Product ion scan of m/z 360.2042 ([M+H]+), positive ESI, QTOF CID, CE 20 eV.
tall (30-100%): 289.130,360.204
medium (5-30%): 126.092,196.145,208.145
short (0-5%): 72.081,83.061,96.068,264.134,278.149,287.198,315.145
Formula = C18H25N5O3
Fragments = 289.130 C14H17N4O3+; 196.145 C10H18N3O+; 126.092 C7H12NO+
Smiles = CCN1CCOC(CNC(=O)c2conc2C2CC2)C1c1cncn1C
